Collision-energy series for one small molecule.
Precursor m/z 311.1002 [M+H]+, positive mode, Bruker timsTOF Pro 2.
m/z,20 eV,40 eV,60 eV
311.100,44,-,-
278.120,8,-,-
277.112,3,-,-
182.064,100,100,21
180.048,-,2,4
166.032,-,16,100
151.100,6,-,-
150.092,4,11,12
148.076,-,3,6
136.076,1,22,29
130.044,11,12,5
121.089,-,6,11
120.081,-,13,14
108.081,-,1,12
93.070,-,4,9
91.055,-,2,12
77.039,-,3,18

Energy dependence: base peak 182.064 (C9H12NOS+) at low CE -> 166.032 (C8H8NOS+) at high CE.
Which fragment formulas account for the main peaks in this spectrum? 182.064 C9H12NOS+; 166.032 C8H8NOS+; 150.092 C9H12NO+; 136.076 C8H10NO+; 130.044 C4H8N3S+; 121.089 C8H11N+; 120.081 C8H10N+; 108.081 C7H10N+. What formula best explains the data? C13H18N4OS2. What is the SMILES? n1cc(C)c(OC)c(C)c1CSc1nnc(N(C)C)s1.
